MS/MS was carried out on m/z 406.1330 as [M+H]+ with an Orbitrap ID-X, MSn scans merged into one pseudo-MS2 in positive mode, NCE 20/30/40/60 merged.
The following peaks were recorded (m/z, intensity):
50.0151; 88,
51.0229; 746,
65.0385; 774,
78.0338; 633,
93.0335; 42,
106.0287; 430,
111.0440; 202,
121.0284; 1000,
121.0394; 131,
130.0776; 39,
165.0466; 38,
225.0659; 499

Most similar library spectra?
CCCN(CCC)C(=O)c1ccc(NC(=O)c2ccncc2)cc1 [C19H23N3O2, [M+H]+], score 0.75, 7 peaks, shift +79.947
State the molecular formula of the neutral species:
C23H20ClN3O2
Deduced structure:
O=C(NCC1(c2ccc(Cl)cc2)CC1)c1ccc(NC(=O)c2ccncc2)cc1
